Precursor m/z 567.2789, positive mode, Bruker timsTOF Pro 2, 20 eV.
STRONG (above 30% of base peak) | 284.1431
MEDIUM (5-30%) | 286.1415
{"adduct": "[2M+H]+", "formula": "C13H21N3O2S", "precursor_ion": "C26H43N6O4S2+", "rdbe": "5"}
